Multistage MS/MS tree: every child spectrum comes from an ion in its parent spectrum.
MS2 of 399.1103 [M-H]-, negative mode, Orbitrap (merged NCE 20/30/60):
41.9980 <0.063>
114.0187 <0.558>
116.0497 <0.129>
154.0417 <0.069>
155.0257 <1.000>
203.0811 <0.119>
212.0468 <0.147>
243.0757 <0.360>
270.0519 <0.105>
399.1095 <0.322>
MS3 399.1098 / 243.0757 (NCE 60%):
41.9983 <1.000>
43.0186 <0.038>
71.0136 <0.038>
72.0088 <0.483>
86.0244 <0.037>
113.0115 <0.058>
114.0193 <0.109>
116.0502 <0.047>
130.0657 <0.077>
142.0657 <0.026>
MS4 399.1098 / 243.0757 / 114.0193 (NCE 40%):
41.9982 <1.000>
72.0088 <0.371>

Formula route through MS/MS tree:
C21H20ClN2O4-, minus C8H9ClO gives C13H11N2O3-, minus C9H7N gives C4H4NO3-
What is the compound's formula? C21H21ClN2O4
Compound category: Organic acids and derivatives > Carboxylic acids and derivatives
Translate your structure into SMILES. Cc1cc(OCC(=O)NC(Cc2c[nH]c3ccccc23)C(=O)O)cc(C)c1Cl
